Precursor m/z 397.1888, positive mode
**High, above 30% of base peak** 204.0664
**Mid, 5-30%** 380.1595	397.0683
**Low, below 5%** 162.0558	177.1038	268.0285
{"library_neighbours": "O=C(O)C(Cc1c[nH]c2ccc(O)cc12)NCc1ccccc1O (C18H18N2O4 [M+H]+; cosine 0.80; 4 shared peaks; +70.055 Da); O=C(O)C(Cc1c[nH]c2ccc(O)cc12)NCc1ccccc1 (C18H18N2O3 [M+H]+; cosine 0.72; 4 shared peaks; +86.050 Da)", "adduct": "[M+NH4]+", "formula": "C21H21N3O4", "neutral_losses": "H3N (ammonia from the adduct) to 380.1595", "smiles": "O=C(CCN1C(=O)COc2ccccc21)Nc1cccc(N2CCCC2=O)c1", "name": "3-(3-oxo-3,4-dihydro-2H-1,4-benzoxazin-4-yl)-N-[3-(2-oxopyrrolidin-1-yl)phenyl]propanamide", "instrument": "Bruker timsTOF Pro 2", "collision_energy": "20 eV", "ccs": "190.9"}
